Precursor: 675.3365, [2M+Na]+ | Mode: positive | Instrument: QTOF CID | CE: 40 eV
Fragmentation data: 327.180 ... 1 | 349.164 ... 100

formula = C18H22N4O2
fragments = 349.164 C18H22N4NaO2+
